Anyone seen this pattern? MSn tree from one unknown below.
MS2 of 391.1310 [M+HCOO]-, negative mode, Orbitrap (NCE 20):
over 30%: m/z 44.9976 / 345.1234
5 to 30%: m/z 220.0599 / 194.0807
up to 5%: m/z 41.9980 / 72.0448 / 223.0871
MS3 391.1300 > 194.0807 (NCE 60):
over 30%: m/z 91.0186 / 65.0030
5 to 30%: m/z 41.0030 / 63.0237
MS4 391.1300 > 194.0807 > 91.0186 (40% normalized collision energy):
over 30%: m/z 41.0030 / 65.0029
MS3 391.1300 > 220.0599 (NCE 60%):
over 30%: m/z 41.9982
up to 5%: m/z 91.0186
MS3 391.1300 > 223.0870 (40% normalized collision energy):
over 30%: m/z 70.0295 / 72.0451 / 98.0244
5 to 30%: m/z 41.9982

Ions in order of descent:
C19H20FN2O6- -(C9H8FNO3)-> C10H12NO3- -(C4H9NO2)-> C6H3O-
C19H20FN2O6- -(C8H10FNO2)-> C11H10NO4-
Elemental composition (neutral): C18H19FN2O4
Annotation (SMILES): c1cc(F)ccc1CNC(=O)NCC(C)(O)c1ccc2c(c1)OCO2
